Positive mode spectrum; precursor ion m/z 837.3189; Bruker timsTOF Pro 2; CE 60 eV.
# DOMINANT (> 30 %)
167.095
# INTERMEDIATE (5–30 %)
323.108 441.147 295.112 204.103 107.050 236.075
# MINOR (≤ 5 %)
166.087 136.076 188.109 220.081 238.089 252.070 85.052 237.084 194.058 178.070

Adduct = [2M+H]+
Formula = C21H26N2O5S
Smiles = CC(=O)N1CCc2ccc(S(=O)(=O)N3CCOCC3c3ccc(C)o3)cc2CC1
Name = 1-(7-{[3-(5-methylfuran-2-yl)morpholin-4-yl]sulfonyl}-2,3,4,5-tetrahydro-1H-3-benzazepin-3-yl)ethan-1-one
